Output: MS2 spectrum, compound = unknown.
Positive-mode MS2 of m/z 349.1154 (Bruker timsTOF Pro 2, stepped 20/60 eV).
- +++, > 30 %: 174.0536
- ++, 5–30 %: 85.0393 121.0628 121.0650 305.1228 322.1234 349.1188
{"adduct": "[M+Na]+", "neutral_mass": "326.1267", "precursor_ion": "C18H18N2NaO4+", "fragments": "174.0536 C8H9NNaO2+; 121.0650 C8H9O+", "formula": "C18H18N2O4", "rdbe": "11", "groups": "carboxylic acid, amide, benzene ring, pyridine", "smiles": "Cc1cc(C)nc(C(=O)N2CCOc3ccccc3C2C(=O)O)c1"}
